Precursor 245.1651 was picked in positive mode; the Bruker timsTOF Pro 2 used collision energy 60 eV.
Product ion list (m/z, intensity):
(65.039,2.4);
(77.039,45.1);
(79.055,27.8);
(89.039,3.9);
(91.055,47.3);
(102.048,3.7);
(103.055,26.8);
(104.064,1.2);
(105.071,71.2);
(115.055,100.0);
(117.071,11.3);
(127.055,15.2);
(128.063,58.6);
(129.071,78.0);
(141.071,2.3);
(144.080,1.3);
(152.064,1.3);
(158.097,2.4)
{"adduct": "[M+H]+", "formula": "C15H20N2O", "fragments": "129.071 C10H9+, 128.063 C10H8+, 115.055 C9H7+, 105.071 C8H9+, 103.055 C8H7+, 91.055 C7H7+, 79.055 C6H7+, 77.039 C6H5+", "smiles": "Cc1ccccc1C1CC(NC2(C(N)=O)CC2)C1"}
